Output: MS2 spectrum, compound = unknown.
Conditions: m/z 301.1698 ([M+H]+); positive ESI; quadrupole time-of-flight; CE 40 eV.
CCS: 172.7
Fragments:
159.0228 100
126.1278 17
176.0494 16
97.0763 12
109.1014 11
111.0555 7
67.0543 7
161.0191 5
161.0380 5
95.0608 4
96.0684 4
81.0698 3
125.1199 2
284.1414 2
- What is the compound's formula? C13H24N4O2S
- Report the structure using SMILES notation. Cc1n[nH]c(C)c1S(=O)(=O)NCC1(N)CCCCCC1
